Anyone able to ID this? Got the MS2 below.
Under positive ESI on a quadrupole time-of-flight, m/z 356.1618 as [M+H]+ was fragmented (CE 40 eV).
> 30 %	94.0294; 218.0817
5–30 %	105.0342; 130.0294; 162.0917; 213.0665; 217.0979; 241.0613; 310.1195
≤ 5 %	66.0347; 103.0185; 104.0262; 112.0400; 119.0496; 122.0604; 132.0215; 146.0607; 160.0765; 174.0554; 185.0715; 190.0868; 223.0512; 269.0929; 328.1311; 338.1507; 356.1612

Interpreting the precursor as [M+H]+ gives M = 356.1618 - 1.0073, i.e. 355.1545 Da.
Of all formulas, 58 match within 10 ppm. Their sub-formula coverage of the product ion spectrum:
C12H21N9O2S +1.8 ppm, 94%
C19H21N3O4 +3.7 ppm, 100%
C13H22N7O3P +6.6 ppm, 93%
The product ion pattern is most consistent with C19H21N3O4 (mass error +3.7 ppm, RDBE 11).
Interpretation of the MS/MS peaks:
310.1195 C17H16N3O3+, loss of ethanol (C2H6O)
241.0613 C13H9N2O3+, loss of C6H13NO
218.0817 C12H12NO3+, loss of C7H10N2O
217.0979 C12H13N2O2+, loss of C7H9NO2
213.0665 C12H9N2O2+, loss of C7H13NO2
162.0917 C10H12NO+, loss of C9H10N2O3
130.0294 C8H4NO+, loss of C11H18N2O3
105.0342 C7H5O+, loss of C12H17N3O3; benzoyl
94.0294 C5H4NO+, loss of C14H18N2O3
Substructure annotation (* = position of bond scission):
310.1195 *c1cccc(NC(=O)c2ccc(C(=O)N3CCOCC3)cc2)n1
241.0613 *Oc1cccc(NC(=O)c2ccc(C(*)=O)cc2)n1
218.0817 *C(=O)c1ccc(C(=O)N2CCOCC2)cc1
213.0665 *Oc1cccc(NC(=O)c2ccc(*)cc2)n1
What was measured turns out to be CCOc1cccc(NC(=O)c2ccc(C(=O)N3CCOCC3)cc2)n1, i.e. C19H21N3O4.
